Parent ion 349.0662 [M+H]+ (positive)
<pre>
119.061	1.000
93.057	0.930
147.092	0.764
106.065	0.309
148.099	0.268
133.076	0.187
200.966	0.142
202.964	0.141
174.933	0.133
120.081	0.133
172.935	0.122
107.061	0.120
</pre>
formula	C15H17BrN4O
fragments	200.966 C6H6BrN2O+, 147.092 C9H11N2+, 133.076 C8H9N2+, 119.061 C7H7N2+, 93.057 C6H7N+
rdbe	9
smiles	CCn1ncc(Br)c1C(=O)N(Cc1ccncc1)C1CC1
instrument	Bruker timsTOF Pro 2
collision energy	40 eV
ccs	173.9
